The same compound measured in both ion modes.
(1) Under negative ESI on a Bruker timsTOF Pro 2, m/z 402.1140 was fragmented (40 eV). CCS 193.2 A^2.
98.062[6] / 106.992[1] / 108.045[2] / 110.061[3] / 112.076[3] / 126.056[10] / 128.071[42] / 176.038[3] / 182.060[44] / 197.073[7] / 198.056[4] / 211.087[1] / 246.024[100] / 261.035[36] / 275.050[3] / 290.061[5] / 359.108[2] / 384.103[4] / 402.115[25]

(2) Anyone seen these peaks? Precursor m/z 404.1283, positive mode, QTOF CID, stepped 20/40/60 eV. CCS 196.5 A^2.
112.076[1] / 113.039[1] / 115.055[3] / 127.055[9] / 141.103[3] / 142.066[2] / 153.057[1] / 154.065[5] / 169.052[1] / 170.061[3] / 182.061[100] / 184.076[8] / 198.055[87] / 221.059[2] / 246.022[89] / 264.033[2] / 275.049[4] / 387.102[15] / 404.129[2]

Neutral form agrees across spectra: 403.1213 from 402.1140 as [M-H]-, 403.1210 from 404.1283 as [M+H]+.
formula	C19H21N3O5S
fragments	from the [M+H]+ precursor, 387.102 C19H19N2O5S+, 246.022 C12H8NO3S+, 184.076 C12H10NO+, 182.061 C12H8NO+, 127.055 C10H7+
smiles	O1CCC(CNS(=O)(=O)c2ccc3c4c(cccc24)C(=O)N3C)(C(N)=O)CC1
